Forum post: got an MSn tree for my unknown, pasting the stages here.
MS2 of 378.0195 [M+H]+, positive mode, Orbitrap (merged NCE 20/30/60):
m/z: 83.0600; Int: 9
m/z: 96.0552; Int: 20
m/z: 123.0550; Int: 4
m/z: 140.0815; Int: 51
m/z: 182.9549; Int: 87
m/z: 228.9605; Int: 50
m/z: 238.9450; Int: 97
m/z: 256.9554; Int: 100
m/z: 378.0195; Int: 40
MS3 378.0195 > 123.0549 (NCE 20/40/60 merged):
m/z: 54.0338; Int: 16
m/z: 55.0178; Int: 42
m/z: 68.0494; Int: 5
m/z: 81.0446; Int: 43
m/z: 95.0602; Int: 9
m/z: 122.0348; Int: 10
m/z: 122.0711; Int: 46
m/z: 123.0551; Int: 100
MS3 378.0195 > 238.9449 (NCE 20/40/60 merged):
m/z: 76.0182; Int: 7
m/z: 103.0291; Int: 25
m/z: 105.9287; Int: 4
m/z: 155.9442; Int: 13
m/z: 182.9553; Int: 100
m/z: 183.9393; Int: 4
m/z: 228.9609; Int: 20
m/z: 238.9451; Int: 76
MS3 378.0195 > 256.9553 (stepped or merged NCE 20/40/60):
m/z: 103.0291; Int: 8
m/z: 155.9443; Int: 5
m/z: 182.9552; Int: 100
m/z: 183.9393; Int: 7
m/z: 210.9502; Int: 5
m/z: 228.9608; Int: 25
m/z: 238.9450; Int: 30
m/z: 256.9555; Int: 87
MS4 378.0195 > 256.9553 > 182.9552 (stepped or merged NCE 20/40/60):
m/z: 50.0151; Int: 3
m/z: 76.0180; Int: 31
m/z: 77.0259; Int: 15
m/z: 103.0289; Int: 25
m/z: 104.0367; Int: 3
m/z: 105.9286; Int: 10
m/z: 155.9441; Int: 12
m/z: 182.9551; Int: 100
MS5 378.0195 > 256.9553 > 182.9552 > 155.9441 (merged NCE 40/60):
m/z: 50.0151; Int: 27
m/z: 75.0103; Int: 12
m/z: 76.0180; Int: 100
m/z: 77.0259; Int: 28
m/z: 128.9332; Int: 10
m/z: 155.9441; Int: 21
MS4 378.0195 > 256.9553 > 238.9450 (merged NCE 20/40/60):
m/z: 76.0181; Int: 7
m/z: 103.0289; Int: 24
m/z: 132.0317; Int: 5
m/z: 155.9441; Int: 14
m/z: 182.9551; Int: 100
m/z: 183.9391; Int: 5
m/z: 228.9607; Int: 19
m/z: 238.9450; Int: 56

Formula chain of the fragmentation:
C14H13BrN5O3+ -(C8H6BrN3O2)-> C6H7N2O+
FORMULA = C14H12BrN5O3
SMILES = N1CC(c2noc(-c3cc(Br)cc4[nH]c(=O)[nH]c34)n2)CCC1=O
